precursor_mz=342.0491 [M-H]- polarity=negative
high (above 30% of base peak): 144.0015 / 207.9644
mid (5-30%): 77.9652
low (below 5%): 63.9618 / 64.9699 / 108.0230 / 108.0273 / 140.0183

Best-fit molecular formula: C14H15ClFN3O2S
Peak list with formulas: 207.9644 C6H4ClFNO2S-; 77.9652 NO2S-
Connectivity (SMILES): O=S(=O)(NCc1cnn2c1CCCC2)c1cc(F)ccc1Cl
Instrument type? Bruker timsTOF Pro 2
Collision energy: 40 eV
Collision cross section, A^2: 172.8
